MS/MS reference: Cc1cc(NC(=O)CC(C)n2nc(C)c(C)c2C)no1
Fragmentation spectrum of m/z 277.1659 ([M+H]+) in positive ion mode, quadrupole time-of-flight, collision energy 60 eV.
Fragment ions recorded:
137.1079 (Intensität 40), 125.0343 (Intensität 4), 111.0920 (Intensität 100), 109.0763 (Intensität 3), 99.0553 (Intensität 34),
94.0653 (Intensität 4), 81.0568 (Intensität 10), 80.0496 (Intensität 13), 72.0444 (Intensität 4), 70.0654 (Intensität 7),
69.9924 (Intensität 7), 69.0338 (Intensität 21)
Ion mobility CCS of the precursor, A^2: 166.4
